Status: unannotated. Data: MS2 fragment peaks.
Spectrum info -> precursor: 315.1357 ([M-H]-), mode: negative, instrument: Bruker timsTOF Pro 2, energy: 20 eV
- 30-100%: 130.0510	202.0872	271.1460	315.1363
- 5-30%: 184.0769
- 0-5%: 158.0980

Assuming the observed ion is [M-H]-, M is 315.1357 + 1.0073 = 316.1430 Da.
A 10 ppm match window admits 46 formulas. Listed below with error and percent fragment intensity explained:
C17H20N2O4 +2.1 ppm, 100%
C11H21N6O3P +5.4 ppm, 100%
C10H17FN8O3 +7.0 ppm, 100%
Candidate C17H20N2O4 preferred (+2.1 ppm, RDBE 9); candidates such as C11H21N6O3P achieve the same coverage only with more heteroatom kinds.
Fragment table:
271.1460 C16H19N2O2-, loss of carbon dioxide (CO2)
184.0769 C12H10NO-, loss of C5H9NO3
130.0510 C5H8NO3-, loss of C12H11NO
Matched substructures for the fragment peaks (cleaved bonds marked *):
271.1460 *C1COCCN1C(=O)CCCc1c[nH]c2ccccc12
184.0769 *C(=O)CCCc1c[nH]c2ccccc12
130.0510 *N1CCOCC1C(=O)O
The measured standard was 4-[4-(1H-indol-3-yl)butanoyl]morpholine-3-carboxylic acid (C17H20N2O4), SMILES O=C(O)C1COCCN1C(=O)CCCc1c[nH]c2ccccc12.
